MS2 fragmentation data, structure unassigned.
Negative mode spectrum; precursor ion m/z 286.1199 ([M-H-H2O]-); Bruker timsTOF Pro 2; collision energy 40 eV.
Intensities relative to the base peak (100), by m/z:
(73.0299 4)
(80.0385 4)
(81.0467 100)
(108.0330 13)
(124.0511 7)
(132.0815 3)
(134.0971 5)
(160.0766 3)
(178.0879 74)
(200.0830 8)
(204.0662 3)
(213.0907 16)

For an [M-H-H2O]- ion, the uncharged species has mass 286.1199 + 19.0178 = 305.1377 Da.
26 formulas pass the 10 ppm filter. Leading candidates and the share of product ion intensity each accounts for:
C15H19N3O4 +0.6 ppm, 100%
C10H20ClN7O2 +3.4 ppm, 100%
C11H15N9O2 +9.4 ppm, 100%
Coverage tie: C15H19N3O4 and C11H15N9O2. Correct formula C15H19N3O4, mass error +0.6 ppm, RDBE 8.
Can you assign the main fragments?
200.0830 C11H10N3O-, loss of C4H6O2
178.0879 C10H12NO2-, loss of C5H4N2O
134.0971 C9H12N-, loss of C6H4N2O3
108.0330 C5H4N2O-, loss of C10H12NO2
81.0467 C4H5N2-, loss of C11H11NO3
Bond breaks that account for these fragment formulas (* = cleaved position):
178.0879 *C(=O)c1ccnc(OC2CCC2)c1
We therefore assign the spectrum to NC(=O)C1COCCN1C(=O)c1ccnc(OC2CCC2)c1, a compound of formula C15H19N3O4.
